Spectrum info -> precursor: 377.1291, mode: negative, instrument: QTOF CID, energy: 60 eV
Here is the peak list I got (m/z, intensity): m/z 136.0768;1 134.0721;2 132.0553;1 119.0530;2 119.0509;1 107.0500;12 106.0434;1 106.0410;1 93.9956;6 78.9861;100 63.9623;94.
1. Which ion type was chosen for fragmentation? [M-H]-
2. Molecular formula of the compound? C17H22N4O4S
3. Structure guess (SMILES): Cn1ncc2c1CCN(S(C)(=O)=O)C2C(=O)NCCc1cccc(O)c1
4. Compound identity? N-[2-(3-hydroxyphenyl)ethyl]-5-methanesulfonyl-1-methyl-1H,4H,5H,6H,7H-pyrazolo[4,3-c]pyridine-4-carboxamide
